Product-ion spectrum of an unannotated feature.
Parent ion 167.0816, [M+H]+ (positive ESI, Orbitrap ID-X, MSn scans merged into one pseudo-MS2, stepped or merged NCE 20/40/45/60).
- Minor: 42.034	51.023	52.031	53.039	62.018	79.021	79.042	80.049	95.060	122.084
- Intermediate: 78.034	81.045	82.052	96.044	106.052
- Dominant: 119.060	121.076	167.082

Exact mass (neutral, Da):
166.0742
What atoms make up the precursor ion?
C8H11N2O2+
Fragment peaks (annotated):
121.076 C7H9N2+, 119.060 C7H7N2+, 106.052 C6H6N2+, 81.045 C4H5N2+, 78.034 C5H4N+
m/z 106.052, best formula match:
C6H6N2+
Mass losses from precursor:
CH2O2 (formic acid (or H2O + CO)) to 121.076
Determine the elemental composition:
C8H10N2O2
Sum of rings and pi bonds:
5
Substructures:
carboxylic acid; imidazole
Compound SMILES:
O=C(O)C1CCn2ccnc2C1
